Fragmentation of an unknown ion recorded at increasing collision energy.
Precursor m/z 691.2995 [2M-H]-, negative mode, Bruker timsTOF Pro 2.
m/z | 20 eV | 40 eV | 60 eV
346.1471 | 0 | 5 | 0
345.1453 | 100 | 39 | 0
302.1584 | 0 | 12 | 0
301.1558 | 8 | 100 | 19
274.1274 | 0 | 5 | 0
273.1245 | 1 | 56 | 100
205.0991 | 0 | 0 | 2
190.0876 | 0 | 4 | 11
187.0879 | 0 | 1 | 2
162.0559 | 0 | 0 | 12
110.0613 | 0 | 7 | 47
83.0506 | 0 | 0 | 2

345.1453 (C18H21N2O5-) dominates at low energy and 273.1245 (C15H17N2O3-) at high energy.
FRAGMENTS	345.1453 C18H21N2O5-, 301.1558 C17H21N2O3-, 273.1245 C15H17N2O3-, 190.0876 C11H12NO2-, 162.0559 C9H8NO2-, 110.0613 C6H8NO-
FORMULA	C18H22N2O5
SMILES	CCOc1ccccc1C(=O)N1CCN(C(=O)C2(C(=O)O)CC2)CC1
